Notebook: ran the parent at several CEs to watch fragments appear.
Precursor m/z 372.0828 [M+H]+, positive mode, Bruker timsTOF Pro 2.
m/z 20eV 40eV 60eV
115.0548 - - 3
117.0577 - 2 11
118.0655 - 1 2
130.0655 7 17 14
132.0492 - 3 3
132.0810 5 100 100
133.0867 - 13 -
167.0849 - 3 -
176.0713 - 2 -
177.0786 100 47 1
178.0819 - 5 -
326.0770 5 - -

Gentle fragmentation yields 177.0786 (C10H11NO2+) as the main ion, while stronger fragmentation makes 132.0810 (C9H10N+) the main ion.
Q: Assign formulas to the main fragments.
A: 177.0786 C10H11NO2+; 132.0810 C9H10N+; 130.0655 C9H8N+; 117.0577 C8H7N+
Q: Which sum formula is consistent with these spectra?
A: C15H15F2N3O4S
Q: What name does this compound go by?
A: 1-{[1-(2,2-difluoroethyl)-1H-pyrazol-4-yl]sulfonyl}-1,2,3,4-tetrahydroquinoline-4-carboxylic acid
Q: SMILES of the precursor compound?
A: O=C(O)C1CCN(S(=O)(=O)c2cnn(CC(F)F)c2)c2ccccc21
